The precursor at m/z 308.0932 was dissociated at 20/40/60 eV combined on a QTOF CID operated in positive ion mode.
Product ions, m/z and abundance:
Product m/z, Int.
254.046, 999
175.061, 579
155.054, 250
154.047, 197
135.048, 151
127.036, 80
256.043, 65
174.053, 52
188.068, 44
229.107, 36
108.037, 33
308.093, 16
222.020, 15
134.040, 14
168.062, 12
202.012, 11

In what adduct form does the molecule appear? [M+H]+. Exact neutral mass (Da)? 307.0854. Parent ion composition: C13H17F3NO2S+. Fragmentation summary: 254.046 C9H11F3NO2S+, 188.068 C9H9F3N+, 174.053 C8H7F3N+, 154.047 C8H6F2N+, 127.036 C7H5F2+. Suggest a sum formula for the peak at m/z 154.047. C8H6F2N+. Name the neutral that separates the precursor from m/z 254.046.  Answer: C4H6. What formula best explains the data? C13H16F3NO2S. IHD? 5. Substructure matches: aniline nitrogen, benzene ring, trifluoromethyl. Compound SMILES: CN(CC1CC1)c1ccc(S(C)(=O)=O)cc1C(F)(F)F.
